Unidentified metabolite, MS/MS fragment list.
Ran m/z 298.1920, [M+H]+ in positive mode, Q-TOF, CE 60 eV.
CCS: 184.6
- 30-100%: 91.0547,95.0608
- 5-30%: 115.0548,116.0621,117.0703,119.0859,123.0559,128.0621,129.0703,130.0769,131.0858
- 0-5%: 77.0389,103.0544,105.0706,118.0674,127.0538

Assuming [M+H]+, what neutral mass results? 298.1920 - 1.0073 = 297.1847 Da.
How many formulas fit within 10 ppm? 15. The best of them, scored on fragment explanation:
C15H24FN3O2 -1.8 ppm, 84%
C18H23N3O +2.1 ppm, 99%
C11H20FN9 +7.2 ppm, 95%
C15H27N3OS -9.3 ppm, 80%
Top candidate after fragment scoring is C18H23N3O at +2.1 ppm with RDBE 9.
Subformula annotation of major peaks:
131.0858 C10H11+, loss of C8H13N3O
130.0769 C10H10+, loss of C8H14N3O
129.0703 C10H9+, loss of C8H15N3O
117.0703 C9H9+, loss of C9H15N3O
115.0548 C9H7+, loss of C9H17N3O
95.0608 C5H7N2+, loss of C13H17NO
91.0547 C7H7+, loss of C11H17N3O; benzyl/tropylium
Structural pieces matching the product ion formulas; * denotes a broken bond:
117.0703 *C(*)c1ccc(CC)cc1
115.0548 *C(*)c1ccc(CC)cc1
95.0608 *Cc1cnn(C)c1
91.0547 *Cc1ccc(*)cc1
Candidate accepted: CCc1ccc(C2CCN(C(=O)Cc3cnn(C)c3)C2)cc1, C18H23N3O.
Isomers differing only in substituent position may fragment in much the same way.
